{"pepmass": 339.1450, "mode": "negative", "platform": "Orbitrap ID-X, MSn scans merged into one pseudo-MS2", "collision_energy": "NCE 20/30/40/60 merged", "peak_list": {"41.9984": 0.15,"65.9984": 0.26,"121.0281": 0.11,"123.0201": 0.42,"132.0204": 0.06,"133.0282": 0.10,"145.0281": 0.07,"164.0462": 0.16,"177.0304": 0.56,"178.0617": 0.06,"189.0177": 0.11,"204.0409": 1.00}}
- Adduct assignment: [M-H]-
- Formula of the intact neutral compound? C18H20N4O3
- Identified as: 2-{3,6-DIMETHYL-4-OXO-4H,5H-[1,2]OXAZOLO[5,4-D]PYRIMIDIN-5-YL}-N-(2,4,6-TRIMETHYLPHENYL)ACETAMIDE
- Connectivity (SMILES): n1oc2nc(C)n(CC(=O)Nc3c(C)cc(C)cc3C)c(=O)c2c1C
